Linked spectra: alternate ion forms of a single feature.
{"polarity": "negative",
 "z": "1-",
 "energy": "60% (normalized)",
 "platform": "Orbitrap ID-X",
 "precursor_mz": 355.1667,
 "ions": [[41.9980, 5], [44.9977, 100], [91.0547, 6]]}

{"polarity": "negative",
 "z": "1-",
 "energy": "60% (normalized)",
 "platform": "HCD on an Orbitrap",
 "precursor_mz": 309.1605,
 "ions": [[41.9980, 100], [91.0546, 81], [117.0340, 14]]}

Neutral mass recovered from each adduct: 310.1685 from 355.1667 as [M+HCOO]-, 310.1678 from 309.1605 as [M-H]-.
Provide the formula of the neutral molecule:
C19H22N2O2
Can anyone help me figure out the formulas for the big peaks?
from the [M-H]- precursor, 117.0340 C8H5O-, 91.0546 C7H7-, 41.9980 CNO-
SMILES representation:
O=C(Cc1ccccc1)NCCCNC(=O)Cc1ccccc1
